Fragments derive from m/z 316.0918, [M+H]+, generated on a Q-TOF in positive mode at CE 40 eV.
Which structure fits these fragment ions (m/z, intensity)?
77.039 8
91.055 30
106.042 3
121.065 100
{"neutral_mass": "315.0842", "precursor_ion": "C16H15FN3OS+", "fragments": "121.065 C8H9O+; 91.055 C7H7+", "diagnostic_ions": "91.055 = benzyl/tropylium", "formula": "C16H14FN3OS", "rdbe": "11", "groups": "methoxy, thioether, benzene ring, aryl fluoride", "smiles": "COc1cccc(CSc2nnc(-c3ccccc3F)[nH]2)c1"}
